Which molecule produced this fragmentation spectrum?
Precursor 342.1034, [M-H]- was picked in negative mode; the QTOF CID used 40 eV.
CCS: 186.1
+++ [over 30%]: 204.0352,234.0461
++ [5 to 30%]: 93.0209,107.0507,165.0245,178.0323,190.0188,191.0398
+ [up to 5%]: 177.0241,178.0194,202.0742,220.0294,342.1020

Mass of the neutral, [M-H]- basis: 342.1034 + 1.0073 = 343.1107 Da
Accurate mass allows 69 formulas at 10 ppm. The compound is C16H17N5O2S (+1.1 ppm, 11 rings plus double bonds).
The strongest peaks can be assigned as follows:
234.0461 C9H8N5OS-, loss of C7H8O
204.0352 C8H6N5S-, loss of C8H10O2
190.0188 C7H4N5S-, loss of C9H12O2
165.0245 C6H5N4S-, loss of C10H11NO2
107.0507 C7H7O-, loss of C9H9N5OS
What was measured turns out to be Cc1cccc(OCCNC(=O)c2sc(-c3nnc[nH]3)nc2C)c1, i.e. C16H17N5O2S.
